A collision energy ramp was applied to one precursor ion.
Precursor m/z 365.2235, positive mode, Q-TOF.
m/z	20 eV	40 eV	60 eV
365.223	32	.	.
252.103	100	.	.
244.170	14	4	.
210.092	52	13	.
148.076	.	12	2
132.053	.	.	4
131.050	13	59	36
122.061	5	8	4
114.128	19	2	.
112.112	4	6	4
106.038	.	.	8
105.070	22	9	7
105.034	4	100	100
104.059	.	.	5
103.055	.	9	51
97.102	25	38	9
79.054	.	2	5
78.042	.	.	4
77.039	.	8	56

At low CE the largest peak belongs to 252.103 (C16H14NO2+); by high CE, 105.034 (C7H5O+) is largest.
ADDUCT	[M+H]+
FRAGMENTS	252.103 C16H14NO2+; 244.170 C16H22NO+; 210.092 C14H12NO+; 148.076 C9H10NO+; 131.050 C9H7O+; 114.128 C7H16N+; 105.070 C8H9+; 105.034 C7H5O+
FORMULA	C23H28N2O2
SMILES	O=C(CC(NC(=O)c1ccccc1)c1ccccc1)NC1CCCCCC1
